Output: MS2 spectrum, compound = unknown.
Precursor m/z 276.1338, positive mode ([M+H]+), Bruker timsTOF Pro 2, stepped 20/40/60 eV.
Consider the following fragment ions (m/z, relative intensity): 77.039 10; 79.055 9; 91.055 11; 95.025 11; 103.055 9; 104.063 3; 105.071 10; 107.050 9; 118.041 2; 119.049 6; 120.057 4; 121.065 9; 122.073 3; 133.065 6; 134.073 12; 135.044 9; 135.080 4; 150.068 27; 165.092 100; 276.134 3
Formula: C14H17N3O3
Smiles: COc1ccc(CCNC(=O)c2cc[nH]n2)cc1OC
